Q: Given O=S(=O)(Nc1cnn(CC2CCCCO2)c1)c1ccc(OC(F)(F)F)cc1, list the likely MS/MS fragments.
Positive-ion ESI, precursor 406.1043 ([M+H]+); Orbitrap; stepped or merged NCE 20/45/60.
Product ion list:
43.018:0.12 (C2H3O+)
79.054:0.12 (C6H7+)
81.070:0.31 (C6H9+)
85.064:0.10 (C5H9O+)
96.055:0.15 (C4H6N3+)
99.080:0.06 (C6H11O+)
180.113:0.07 (C9H14N3O+)
406.104:1.00 (C16H19F3N3O4S+)
